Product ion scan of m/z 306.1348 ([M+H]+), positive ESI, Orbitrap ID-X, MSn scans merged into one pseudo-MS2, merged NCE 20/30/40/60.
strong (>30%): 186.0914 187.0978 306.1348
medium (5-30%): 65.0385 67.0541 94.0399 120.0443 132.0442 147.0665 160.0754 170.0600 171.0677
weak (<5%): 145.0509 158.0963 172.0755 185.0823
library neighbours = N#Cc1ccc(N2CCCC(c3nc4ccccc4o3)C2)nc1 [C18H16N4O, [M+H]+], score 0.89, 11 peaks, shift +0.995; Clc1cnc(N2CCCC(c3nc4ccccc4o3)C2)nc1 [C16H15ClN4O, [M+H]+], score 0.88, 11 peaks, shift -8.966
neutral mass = 305.1277
candidate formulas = C13H20FNO6 (+0.2 ppm), C17H15N5O (-0.4 ppm), C10H21F2NO7 (-3.6 ppm), C14H16FN5O2 (-4.2 ppm); 16 CHNOPSFCl formulas within 5 ppm
formula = C17H15N5O
fragments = 187.0978 C10H11N4+; 186.0914 C12H12NO+; 171.0677 C11H9NO+; 170.0600 C11H8NO+; 160.0754 C10H10NO+; 147.0665 C7H7N4+; 67.0541 C5H7+; 65.0385 C5H5+
name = 3-[3-(1,3-Benzoxazol-2-yl)piperidin-1-yl]pyrazine-2-carbonitrile
smiles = N#Cc1nccnc1N1CCCC(c2nc3ccccc3o2)C1
